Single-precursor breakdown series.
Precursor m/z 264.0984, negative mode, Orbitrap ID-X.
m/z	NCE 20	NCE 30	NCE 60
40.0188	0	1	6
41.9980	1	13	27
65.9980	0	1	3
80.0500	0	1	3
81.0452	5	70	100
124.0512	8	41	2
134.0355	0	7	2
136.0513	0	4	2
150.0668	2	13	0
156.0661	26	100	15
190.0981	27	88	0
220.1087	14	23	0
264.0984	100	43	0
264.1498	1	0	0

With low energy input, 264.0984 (C12H14N3O4-) is the prominent product ion; with high energy input, 81.0452 (C4H5N2-) is.
1. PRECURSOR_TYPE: [M-H]-
2. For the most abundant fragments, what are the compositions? 220.1087 C11H14N3O2-; 190.0981 C10H12N3O-; 156.0661 C7H10NO3-; 150.0668 C7H8N3O-; 124.0512 C5H6N3O-; 81.0452 C4H5N2-; 41.9980 CNO-
3. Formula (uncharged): C12H15N3O4
4. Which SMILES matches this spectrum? Cc1[nH]ncc1C(=O)N1CC2COCC2(C(=O)O)C1
